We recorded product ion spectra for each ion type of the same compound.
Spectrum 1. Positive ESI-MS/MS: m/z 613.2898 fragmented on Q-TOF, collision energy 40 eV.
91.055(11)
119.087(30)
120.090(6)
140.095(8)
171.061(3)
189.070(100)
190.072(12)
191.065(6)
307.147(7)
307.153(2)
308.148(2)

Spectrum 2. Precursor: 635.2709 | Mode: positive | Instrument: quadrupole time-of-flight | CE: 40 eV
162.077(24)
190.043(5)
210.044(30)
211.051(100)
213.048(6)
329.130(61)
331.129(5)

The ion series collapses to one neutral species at 306.1413 from 613.2898 as [2M+H]+, 306.1408 from 635.2709 as [2M+Na]+.
Question: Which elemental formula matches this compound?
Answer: C16H22N2O2S
Question: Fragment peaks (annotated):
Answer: from the [2M+H]+ precursor, 307.147 C16H23N2O2S+, 191.065 C10H11N2S+, 140.095 C7H12N2O+, 119.087 C9H11+, 91.055 C7H7+
Question: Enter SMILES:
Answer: CCC(c1ccccc1)S(=O)Cc1nnc(C(C)(C)C)o1
